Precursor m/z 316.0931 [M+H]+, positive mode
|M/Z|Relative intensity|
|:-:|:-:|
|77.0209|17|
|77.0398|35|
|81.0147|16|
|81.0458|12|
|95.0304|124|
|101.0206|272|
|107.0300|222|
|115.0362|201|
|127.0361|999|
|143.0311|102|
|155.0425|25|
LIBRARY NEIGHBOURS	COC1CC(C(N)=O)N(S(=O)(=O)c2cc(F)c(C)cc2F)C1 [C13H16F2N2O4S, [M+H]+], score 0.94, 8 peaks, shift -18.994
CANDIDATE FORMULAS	C13H15F2N3O2S (+1.6 ppm), C8H10F5N7O (-2.8 ppm), C11H17F3NO4P (+3.5 ppm), C16H14FN3OS (+5.3 ppm); 51 CHNOPSFCl formulas within 10 ppm
FORMULA	C13H15F2N3O2S
SMILES	Cc1cc(F)c(S(=O)(=O)N(C)CCn2cccn2)cc1F
INSTRUMENT	Bruker timsTOF Pro 2
COLLISION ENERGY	60 eV
CCS	164.1
